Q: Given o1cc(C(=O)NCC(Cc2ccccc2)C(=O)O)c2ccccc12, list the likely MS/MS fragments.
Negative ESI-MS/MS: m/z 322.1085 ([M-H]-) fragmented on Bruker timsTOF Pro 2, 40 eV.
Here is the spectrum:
117.0348 ... 1000 <C8H5O->
133.0296 ... 65
149.0603 ... 177 <C9H9O2->
160.0400 ... 340 <C9H6NO2->
Collision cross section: 181.1
